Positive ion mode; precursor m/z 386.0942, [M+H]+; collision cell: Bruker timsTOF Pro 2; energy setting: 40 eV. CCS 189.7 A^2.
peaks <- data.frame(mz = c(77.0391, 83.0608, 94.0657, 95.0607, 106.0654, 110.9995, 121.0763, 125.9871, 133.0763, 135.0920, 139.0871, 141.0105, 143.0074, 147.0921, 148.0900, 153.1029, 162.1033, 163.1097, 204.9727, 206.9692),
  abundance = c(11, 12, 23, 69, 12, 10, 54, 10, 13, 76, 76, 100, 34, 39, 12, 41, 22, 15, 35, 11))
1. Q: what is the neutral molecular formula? C16H20ClN3O4S
2. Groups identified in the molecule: alcohol; methoxy; sulfonamide; benzene ring; pyrrolidine; pyrazole; aryl chloride
3. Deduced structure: COc1ccc(Cl)c(S(=O)(=O)N2CC(CO)C(c3cnn(C)c3)C2)c1
